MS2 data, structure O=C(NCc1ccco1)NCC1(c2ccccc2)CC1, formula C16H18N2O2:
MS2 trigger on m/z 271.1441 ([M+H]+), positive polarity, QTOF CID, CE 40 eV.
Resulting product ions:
(79.0555 5) (81.0346 69) (85.0410 5) (91.0554 100) (98.0610 3) (103.0552 11) (105.0708 5) (106.0663 27) (115.0552 4) (116.0627 10) (118.0663 9) (119.0738 25) (128.0628 2) (129.0705 11) (131.0864 42) (148.1131 70)
